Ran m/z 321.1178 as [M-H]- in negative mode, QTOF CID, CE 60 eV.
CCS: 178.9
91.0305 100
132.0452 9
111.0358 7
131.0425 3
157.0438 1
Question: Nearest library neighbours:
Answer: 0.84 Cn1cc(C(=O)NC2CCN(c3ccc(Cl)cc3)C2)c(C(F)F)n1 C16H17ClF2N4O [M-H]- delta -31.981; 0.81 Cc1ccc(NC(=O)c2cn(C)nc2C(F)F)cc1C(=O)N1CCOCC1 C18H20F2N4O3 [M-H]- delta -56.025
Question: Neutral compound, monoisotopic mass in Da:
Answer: 322.1241
Question: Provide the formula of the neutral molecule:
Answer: C15H16F2N4O2
Question: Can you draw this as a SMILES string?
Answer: CNC(=O)c1ccc(C)c(NC(=O)c2cn(C)nc2C(F)F)c1
